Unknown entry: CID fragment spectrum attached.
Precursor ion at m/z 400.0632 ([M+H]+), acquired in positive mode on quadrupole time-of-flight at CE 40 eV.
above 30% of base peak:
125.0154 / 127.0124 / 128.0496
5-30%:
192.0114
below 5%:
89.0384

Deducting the [M+H]+ adduct from the precursor gives 400.0632 - 1.0073 = 399.0559 Da.
Elemental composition C18H14ClN5O2S (+0.6 ppm, RDBE 14), picked from 205 formulas within 10 ppm.
What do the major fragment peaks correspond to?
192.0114 C9H6NO2S+, loss of C9H9ClN4
128.0496 C9H6N+, loss of C9H9ClN4O2S
125.0154 C7H6Cl+, loss of C11H9N5O2S; chlorobenzyl
Suggested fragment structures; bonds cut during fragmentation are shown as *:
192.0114 *S(=O)(=O)c1cccc2cccnc12
128.0496 *c1cccc2cccnc12
125.0154 *Cc1ccc(Cl)cc1
Formula C18H14ClN5O2S - structure O=S(=O)(Nc1ncn(Cc2ccc(Cl)cc2)n1)c1cccc2cccnc12.
